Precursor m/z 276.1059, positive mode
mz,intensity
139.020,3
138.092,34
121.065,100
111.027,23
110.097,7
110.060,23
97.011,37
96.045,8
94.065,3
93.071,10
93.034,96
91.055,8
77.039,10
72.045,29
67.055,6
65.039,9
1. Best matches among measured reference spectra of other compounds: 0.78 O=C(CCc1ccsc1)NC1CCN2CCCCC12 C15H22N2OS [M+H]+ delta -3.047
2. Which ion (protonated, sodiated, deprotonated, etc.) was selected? [M+H-CH3OH]+
3. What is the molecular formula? C16H21NO3S
4. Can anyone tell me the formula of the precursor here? C15H18NO2S+
5. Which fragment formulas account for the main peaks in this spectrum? 138.092 C8H12NO+; 121.065 C8H9O+; 97.011 C5H5S+; 93.034 C6H5O+; 72.045 C3H6NO+
6. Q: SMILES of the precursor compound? COC(=O)C1C2CCC(C2)C1NC(=O)CCc1ccsc1
7. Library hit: methyl 3-[3-(thiophen-3-yl)propanamido]bicyclo[2.2.1]heptane-2-carboxylate
8. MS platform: Bruker timsTOF Pro 2
9. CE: 40 eV
10. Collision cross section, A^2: 157.7
